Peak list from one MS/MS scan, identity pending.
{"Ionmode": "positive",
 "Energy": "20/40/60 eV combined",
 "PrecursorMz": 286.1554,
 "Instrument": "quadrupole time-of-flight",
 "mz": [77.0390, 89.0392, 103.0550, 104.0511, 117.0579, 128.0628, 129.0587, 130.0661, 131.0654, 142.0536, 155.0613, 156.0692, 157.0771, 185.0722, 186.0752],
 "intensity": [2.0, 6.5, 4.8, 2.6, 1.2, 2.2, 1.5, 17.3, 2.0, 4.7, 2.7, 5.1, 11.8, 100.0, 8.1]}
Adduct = [M+H]+
Formula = C16H19N3O2
Smiles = COCC1(NC(=O)c2ccc(-n3cccn3)c(C)c2)CC1
